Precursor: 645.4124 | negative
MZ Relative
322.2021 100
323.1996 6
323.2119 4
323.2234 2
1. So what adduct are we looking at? [2M-H]-
2. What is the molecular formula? C18H29NO4
3. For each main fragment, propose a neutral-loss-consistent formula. 322.2021 C18H28NO4-
4. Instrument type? Bruker timsTOF Pro 2
5. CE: 20 eV
6. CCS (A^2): 259.6
